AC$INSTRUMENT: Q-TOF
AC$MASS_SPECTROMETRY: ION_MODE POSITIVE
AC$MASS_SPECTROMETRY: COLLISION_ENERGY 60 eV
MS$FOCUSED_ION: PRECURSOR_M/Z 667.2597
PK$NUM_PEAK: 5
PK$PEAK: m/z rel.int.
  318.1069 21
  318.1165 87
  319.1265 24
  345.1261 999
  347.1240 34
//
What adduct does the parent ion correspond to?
[2M+Na]+
Composition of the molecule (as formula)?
C16H22N2O3S
Which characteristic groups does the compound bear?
aniline nitrogen; nitrile; sulfonamide; benzene ring
Structure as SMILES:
CC(C)(C#N)c1ccc(NS(=O)(=O)CC2CCCCO2)cc1
Identify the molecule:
N-[4-(1-cyano-1-methylethyl)phenyl]-1-(oxan-2-yl)methanesulfonamide
